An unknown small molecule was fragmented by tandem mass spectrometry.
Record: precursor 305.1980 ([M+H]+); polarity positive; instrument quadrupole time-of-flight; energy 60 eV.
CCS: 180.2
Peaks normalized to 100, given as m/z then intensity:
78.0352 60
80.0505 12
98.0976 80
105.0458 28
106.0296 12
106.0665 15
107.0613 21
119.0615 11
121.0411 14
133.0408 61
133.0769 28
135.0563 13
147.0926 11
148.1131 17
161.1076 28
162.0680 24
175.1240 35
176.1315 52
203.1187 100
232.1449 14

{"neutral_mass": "304.1899", "precursor_ion": "C16H25N4O2+", "fragments": "203.1187 C12H15N2O+, 133.0408 C7H5N2O+, 98.0976 C6H12N+", "formula": "C16H24N4O2", "rdbe": "7", "groups": "amide, aniline nitrogen, pyridine, piperidine", "smiles": "CCN(CC(N)=O)C(=O)c1ccc(N2CCC(C)CC2)nc1"}
